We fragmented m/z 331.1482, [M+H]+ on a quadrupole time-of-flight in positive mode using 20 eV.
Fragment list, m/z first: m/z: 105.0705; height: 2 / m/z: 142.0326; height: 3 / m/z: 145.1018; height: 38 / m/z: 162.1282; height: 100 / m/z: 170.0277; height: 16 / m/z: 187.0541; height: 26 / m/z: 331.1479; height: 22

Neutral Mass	330.1402
Precursor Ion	C18H23N2O2S+
Fragments	170.0277 C7H8NO2S+; 162.1282 C11H16N+; 145.1018 C11H13+
Formula	C18H22N2O2S
Rdbe	9
Groups	amide, thioether, benzene ring
Smiles	Cc1ccc(C(NC(=O)CSCc2cc(C)no2)C2CC2)cc1
Name	N-[cyclopropyl(4-methylphenyl)methyl]-2-{[(3-methyl-1,2-oxazol-5-yl)methyl]sulfanyl}acetamide
